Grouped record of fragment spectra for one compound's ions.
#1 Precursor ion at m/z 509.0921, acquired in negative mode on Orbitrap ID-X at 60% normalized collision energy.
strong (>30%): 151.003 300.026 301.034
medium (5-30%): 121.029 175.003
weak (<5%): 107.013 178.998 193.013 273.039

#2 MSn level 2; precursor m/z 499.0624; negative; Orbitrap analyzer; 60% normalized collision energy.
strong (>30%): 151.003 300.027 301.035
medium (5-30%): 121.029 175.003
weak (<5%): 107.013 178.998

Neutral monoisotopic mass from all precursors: 464.0939 from 509.0921 as [M+HCOO]-, 464.0930 from 499.0624 as [M+Cl]-.
Formula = C21H20O12
Fragments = from the [M+HCOO]- precursor, 301.034 C15H9O7-; 300.026 C15H8O7-; 175.003 C9H3O4-; 151.003 C7H3O4-; 107.013 C6H3O2-
Smiles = O=c1c(O)c(-c2ccc(O)c(O)c2)oc2cc(OC3OC(CO)C(O)C(O)C3O)cc(O)c12
Name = Quercimeritrin
Reported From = Salix purpurea, Salix pentandroides, Salix caprea and 38 more
